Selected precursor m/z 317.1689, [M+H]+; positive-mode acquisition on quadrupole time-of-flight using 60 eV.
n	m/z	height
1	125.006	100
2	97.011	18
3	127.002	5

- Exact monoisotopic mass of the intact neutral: 316.1609
- State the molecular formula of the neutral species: C18H24N2OS
- Label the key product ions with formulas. 125.006 C6H5OS+, 97.011 C5H5S+
- SMILES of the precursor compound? CCN(CC)C(CNC(=O)c1sccc1C)c1ccccc1
- What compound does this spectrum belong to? N-[2-(diethylamino)-2-phenylethyl]-3-methylthiophene-2-carboxamide
